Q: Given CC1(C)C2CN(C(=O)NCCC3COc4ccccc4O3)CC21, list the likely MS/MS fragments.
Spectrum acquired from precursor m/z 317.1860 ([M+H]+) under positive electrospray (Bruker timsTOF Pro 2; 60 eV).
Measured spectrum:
69.034: 7.7 / 77.039: 32.1 / 79.055: 41.5 / 81.034: 26.0 / 81.070: 22.9 / 82.065: 6.7 / 84.045: 10.5 / 91.054: 30.2 / 93.071: 12.3 / 94.042: 8.3 / 94.066: 6.9 / 95.086: 29.8 / 96.045: 8.4 / 107.050: 30.4 / 109.029: 16.8 / 109.065: 13.8 / 115.056: 6.2 / 121.029: 100.0 / 135.045: 64.9 / 161.061: 12.4
CCS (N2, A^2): 177.9
